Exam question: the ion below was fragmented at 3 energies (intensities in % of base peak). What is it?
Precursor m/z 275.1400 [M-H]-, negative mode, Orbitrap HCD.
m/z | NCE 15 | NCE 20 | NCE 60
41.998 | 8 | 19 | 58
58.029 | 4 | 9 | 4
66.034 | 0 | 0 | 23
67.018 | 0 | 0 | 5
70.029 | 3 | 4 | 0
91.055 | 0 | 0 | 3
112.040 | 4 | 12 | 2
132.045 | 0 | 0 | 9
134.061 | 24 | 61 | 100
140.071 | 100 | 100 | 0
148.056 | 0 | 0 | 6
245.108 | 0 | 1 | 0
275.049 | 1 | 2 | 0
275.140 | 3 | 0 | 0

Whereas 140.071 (C7H10NO2-) is the most intense fragment under gentle conditions, 134.061 (C8H8NO-) prevails under harsh ones.
Q: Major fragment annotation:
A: 140.071 C7H10NO2-; 134.061 C8H8NO-; 112.040 C5H6NO2-; 66.034 C4H4N-; 41.998 CNO-
Q: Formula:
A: C15H20N2O3
Q: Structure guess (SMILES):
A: O=C(NCCC1(O)CCC1)Nc1cccc2c1CCO2
